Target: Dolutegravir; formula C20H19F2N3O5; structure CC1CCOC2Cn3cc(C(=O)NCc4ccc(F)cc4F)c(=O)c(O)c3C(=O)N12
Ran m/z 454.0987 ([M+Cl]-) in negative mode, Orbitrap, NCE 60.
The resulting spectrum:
**s 30-100%** 177.030 [C8H5N2O3-]
**m 5-30%** 110.024 [C5H4NO2-] / 136.003 / 149.035 [C7H5N2O2-] / 176.022 / 277.042 / 305.038 [C14H7F2N2O4-] / 346.066
